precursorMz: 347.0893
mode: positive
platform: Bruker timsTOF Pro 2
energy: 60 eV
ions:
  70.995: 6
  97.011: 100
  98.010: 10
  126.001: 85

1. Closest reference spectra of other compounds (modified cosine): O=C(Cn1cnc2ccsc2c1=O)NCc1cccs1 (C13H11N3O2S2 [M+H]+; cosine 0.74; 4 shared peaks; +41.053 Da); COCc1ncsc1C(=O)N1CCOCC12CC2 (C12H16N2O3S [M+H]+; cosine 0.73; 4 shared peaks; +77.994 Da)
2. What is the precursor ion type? [M+H]+
3. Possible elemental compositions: C9H11F5N6O3 (+2.2 ppm), C17H18N2O2S2 (+3.0 ppm), C12H24FO4PS2 (-5.0 ppm), C11H18ClF3N4OS (-6.3 ppm), C22H18S2 (-8.6 ppm); 112 CHNOPSFCl formulas within 10 ppm
4. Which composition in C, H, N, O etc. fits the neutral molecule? C17H18N2O2S2
5. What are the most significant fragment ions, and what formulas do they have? 126.001 C5H4NOS+, 97.011 C5H5S+
6. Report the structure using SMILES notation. O=C(Nc1ccc(C(=O)N(Cc2ccsc2)C2CC2)s1)C1CC1
7. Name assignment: 5-cyclopropaneamido-N-cyclopropyl-N-[(thiophen-3-yl)methyl]thiophene-2-carboxamide
